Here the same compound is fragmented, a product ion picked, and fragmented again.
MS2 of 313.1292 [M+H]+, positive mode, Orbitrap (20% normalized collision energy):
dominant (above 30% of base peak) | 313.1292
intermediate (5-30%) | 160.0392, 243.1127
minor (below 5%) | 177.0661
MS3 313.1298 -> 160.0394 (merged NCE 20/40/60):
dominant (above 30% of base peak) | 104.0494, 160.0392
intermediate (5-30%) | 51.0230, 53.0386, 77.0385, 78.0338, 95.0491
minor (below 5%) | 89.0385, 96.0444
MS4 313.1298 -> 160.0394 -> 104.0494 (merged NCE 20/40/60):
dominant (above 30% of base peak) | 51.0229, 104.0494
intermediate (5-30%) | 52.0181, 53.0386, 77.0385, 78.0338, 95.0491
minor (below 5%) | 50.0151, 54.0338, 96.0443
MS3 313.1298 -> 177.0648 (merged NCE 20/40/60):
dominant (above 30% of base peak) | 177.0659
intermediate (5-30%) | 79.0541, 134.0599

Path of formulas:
C16H17N4O3+ -(C7H11N3O)-> C9H6NO2+ -(C2O2)-> C7H6N+
C16H17N4O3+ -(C7H8N2O)-> C9H9N2O2+
formula: C16H16N4O3
smiles: n1conc1C1CCCCN1C(=O)c1cc2nc(C)ccc2o1
